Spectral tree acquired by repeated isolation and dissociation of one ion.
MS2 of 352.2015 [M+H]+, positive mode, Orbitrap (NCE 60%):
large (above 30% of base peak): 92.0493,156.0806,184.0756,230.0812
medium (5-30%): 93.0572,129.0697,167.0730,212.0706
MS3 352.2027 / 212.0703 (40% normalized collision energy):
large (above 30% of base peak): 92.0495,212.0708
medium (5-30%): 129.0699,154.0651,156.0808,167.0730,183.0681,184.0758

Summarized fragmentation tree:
C21H26N3O2+, minus C8H16N2 gives C13H10NO2+
MolecularFormula:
C21H25N3O2
SMILES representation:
O=C(c1cccc(OCc2cccnc2)c1)N1CCC2CNCC2CC1
